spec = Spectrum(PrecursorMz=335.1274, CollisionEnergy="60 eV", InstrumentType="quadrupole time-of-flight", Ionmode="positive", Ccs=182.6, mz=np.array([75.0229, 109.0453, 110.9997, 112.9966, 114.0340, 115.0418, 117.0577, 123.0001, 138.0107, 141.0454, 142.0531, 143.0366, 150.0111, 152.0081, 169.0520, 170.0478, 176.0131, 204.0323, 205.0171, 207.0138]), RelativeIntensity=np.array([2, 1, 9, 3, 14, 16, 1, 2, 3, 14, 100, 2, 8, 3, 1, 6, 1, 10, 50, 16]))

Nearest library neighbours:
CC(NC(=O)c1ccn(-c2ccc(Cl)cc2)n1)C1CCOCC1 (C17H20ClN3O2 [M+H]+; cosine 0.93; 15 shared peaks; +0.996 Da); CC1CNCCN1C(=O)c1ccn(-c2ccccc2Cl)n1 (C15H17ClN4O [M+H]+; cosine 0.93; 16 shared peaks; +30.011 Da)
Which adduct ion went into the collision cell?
[M+H]+
Monoisotopic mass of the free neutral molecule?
334.1197
Which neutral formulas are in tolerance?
C16H19ClN4O2 (+1.4 ppm), C17H14N6O2 (+6.9 ppm), C15H20F2O6 (-8.0 ppm); 74 CHNOPSFCl formulas within 10 ppm
Elemental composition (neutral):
C16H19ClN4O2
Formula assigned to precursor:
C16H20ClN4O2+
Structural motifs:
amide; alcohol; tertiary amine; benzene ring; piperazine; pyrazole; aryl chloride
Deduced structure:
O=C(c1ccn(-c2ccccc2Cl)n1)N1CCN(CCO)CC1
